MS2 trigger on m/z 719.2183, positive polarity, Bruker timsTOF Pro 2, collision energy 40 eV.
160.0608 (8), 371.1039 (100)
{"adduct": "[2M+Na]+", "formula": "C17H20N2O4S", "fragments": "371.1039 C17H20N2NaO4S+", "smiles": "COc1ccc(C)nc1NS(=O)(=O)c1ccc2c(c1)CC(C)(C)O2", "name": "N-(3-methoxy-6-methylpyridin-2-yl)-2,2-dimethyl-2,3-dihydro-1-benzofuran-5-sulfonamide"}
